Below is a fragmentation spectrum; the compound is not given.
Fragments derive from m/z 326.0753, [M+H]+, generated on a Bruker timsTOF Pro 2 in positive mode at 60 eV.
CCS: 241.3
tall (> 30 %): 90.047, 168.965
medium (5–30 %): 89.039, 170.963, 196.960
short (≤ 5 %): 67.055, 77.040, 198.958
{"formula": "C15H20BrNO2", "smiles": "C1CCC(CC(C)O)N1C(=O)c1cc(C)cc(Br)c1"}
